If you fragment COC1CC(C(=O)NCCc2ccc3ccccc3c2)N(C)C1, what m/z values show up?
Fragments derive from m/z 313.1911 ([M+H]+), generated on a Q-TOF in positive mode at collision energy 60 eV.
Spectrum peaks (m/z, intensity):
strong (>30%): 82.065 [C5H8N+]
medium (5-30%): 67.042 [C4H5N+] 114.091 [C6H12NO+]
weak (<5%): 80.050 [C5H6N+]
Collision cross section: 172.5
